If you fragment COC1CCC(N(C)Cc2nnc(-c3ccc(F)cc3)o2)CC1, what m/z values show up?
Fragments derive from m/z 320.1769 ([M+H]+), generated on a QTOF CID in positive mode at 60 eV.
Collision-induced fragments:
| m/z | rel. int. | ion |
|---|---|---|
| 77.039 | 8 | C6H5+ |
| 79.054 | 41 | C6H7+ |
| 81.070 | 100 | C6H9+ |
| 123.024 | 2 |  |
